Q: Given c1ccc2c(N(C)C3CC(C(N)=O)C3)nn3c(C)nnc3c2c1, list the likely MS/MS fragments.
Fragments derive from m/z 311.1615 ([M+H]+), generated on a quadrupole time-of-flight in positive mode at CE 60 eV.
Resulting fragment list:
BIG PEAKS (>30%): 82.0654 [C5H8N+] 115.0545 116.0499 117.0572 128.0501 129.0454 143.0609 154.0659 155.0613 167.0732 168.0789 169.0762 170.0815 181.0767
MID-SIZE PEAKS (5-30%): 131.0611
Ion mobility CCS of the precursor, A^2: 171.0
